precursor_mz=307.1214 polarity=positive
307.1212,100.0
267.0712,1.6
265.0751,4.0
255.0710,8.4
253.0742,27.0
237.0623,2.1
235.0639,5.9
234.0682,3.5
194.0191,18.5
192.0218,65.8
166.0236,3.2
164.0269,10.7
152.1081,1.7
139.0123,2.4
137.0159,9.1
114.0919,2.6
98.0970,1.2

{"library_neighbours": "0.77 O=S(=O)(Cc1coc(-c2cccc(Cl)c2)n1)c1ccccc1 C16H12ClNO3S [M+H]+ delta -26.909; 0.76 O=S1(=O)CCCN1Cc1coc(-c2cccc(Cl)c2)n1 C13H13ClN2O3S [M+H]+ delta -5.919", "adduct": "[M+H]+", "formula": "C16H19ClN2O2", "smiles": "OCCN(Cc1coc(-c2cccc(Cl)c2)n1)CC1CC1", "instrument": "Bruker timsTOF Pro 2", "collision_energy": "20 eV", "ccs": "173.8"}
